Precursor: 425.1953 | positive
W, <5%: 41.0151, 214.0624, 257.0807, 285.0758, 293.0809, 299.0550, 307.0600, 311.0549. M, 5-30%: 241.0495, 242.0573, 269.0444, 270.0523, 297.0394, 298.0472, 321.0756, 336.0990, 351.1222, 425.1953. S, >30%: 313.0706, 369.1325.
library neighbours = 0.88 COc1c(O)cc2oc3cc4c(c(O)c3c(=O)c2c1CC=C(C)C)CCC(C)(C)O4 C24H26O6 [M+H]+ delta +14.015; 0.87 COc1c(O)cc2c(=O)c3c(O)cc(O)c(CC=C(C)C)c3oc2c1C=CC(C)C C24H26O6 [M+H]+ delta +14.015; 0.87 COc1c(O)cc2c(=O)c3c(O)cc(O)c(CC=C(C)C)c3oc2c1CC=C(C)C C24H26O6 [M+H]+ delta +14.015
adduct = [M+H]+
candidate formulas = C20H35Cl2FN2S (-0.4 ppm), C24H23F3N4 (+1.3 ppm), C25H28O6 (-1.3 ppm), C13H31F2N4O7P (-4.3 ppm), C17H26FN8O2P (-4.7 ppm); 74 CHNOPSFCl formulas within 5 ppm
formula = C25H28O6
class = Organoheterocyclic compounds / Benzopyrans
np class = Shikimates and Phenylpropanoids; Xanthones; Plant xanthones
smiles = COc1cc2oc3cc(O)c(CC=C(C)C)c(O)c3c(=O)c2c(CC=C(C)C)c1OC
name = Cowaxanthone B
main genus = Garcinia
instrument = Orbitrap ID-X, MSn scans merged into one pseudo-MS2
collision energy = stepped or merged NCE 20/30/40/60
